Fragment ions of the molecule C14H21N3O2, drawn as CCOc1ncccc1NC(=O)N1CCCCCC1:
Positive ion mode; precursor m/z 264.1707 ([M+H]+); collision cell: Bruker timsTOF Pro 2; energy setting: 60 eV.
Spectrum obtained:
81.0451 44
91.0297 100
98.0975 6
100.1123 3
109.0403 25
118.0405 3
119.0245 73
137.0352 57
CCS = 163.8
